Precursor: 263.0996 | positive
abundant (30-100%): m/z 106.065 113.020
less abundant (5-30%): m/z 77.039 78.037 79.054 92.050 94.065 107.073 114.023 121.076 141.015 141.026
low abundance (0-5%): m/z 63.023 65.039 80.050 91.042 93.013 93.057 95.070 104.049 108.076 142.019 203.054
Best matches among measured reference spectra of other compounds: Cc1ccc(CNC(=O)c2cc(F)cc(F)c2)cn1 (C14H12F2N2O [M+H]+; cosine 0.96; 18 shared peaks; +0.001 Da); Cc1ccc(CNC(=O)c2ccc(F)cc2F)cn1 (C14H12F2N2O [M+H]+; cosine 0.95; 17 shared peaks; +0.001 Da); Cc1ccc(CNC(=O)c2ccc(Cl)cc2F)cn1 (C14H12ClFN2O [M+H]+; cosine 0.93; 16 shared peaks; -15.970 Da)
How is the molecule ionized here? [M+H]+
Formulas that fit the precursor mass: C14H12F2N2O (+2.1 ppm), C11H13F3N2O2 (-2.2 ppm), C13H17ClF2O (-4.9 ppm), C8H15ClN6O2 (-8.3 ppm); 22 CHNOPSFCl formulas within 10 ppm
Formula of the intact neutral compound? C14H12F2N2O
Give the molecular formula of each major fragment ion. 113.020 C6H3F2+; 107.073 C7H9N+; 106.065 C7H8N+
Predicted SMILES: Cc1ccc(CNC(=O)c2ccc(F)c(F)c2)cn1
Which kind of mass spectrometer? Bruker timsTOF Pro 2
Collision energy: 60 eV
Collision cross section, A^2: 161.6
